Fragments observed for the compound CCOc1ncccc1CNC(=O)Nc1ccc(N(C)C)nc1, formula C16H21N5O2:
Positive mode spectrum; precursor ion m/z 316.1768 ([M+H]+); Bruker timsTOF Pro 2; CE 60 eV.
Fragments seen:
Intense [over 30%]: 121.040 [C6H5N2O+]	149.059 | Moderate [5 to 30%]: 80.050 [C5H6N+]	95.061 [C5H7N2+]	108.045 [C6H6NO+]	120.032	123.079	148.051 [C7H6N3O+]	162.067 [C8H8N3O+]	164.082 [C8H10N3O+] | Faint [up to 5%]: 92.038 [C5H4N2+]	94.053 [C5H6N2+]	119.024 [C6H3N2O+]	122.073 [C6H8N3+]
CCS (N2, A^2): 183.3
